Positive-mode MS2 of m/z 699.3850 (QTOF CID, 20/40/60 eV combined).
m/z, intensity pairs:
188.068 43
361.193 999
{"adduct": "[2M+Na]+", "neutral_mass": "338.1994", "formula": "C21H26N2O2", "precursor_ion": "C42H52N4NaO4+", "fragments": "188.068 C9H11NNaO2+", "smiles": "COc1ccccc1CNC(=O)C(C)N1CCc2cc(C)ccc2C1"}
